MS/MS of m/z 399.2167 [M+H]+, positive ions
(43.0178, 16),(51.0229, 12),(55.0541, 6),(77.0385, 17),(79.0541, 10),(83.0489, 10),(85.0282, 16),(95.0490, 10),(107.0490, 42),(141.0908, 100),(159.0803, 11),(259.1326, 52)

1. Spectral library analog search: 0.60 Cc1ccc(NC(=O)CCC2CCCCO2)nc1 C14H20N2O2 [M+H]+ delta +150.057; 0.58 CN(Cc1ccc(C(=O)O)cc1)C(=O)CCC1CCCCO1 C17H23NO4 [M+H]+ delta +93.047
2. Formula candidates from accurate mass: C24H30O5 (+0.2 ppm), C10H24F6N10 (+1.2 ppm), C18H36Cl2N2O3 (-2.2 ppm), C17H28ClFN8 (-3.8 ppm); 37 CHNOPSFCl formulas within 5 ppm
3. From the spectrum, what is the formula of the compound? C24H30O5
4. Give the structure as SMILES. C1(=O)CC(C)(C)CC2(O)OC3=C(C(=O)CC(C)(C)C3)C(c3ccccc3OC)C12
5. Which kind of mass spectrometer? Orbitrap ID-X, MSn scans merged into one pseudo-MS2
6. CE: stepped or merged NCE 20/30/40/60
